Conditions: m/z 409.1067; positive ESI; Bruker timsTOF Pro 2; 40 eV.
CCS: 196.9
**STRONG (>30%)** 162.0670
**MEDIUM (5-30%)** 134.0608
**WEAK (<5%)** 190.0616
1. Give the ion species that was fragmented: [M+H]+
2. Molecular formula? C21H17ClN4O3
3. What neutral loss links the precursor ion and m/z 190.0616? C12H10ClNO
4. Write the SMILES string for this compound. c1(Cl)ccccc1Oc1ccc(NC(=O)Cc2c(C)[nH]c3ccnn3c2=O)cc1
